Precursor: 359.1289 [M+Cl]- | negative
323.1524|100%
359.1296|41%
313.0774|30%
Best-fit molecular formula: C18H20N4O2
Elemental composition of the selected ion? C18H20ClN4O2-
Moieties: amide; benzene ring; indole; pyrazole
Structural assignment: O1CCC(n2cc(NC(=O)Cn3ccc4ccccc43)cn2)CC1
Instrument: Orbitrap ID-X
Which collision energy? NCE 15
